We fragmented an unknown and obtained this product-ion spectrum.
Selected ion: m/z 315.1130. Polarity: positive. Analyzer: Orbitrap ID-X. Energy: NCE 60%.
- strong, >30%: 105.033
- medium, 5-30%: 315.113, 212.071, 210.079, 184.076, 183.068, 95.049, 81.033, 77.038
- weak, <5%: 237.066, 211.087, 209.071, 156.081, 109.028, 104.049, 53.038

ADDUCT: [M+H]+
FORMULA: C20H14N2O2
GROUPS: amide, benzene ring
SMILES: O=C(Nc1ccc2nc(-c3ccccc3)oc2c1)c1ccccc1
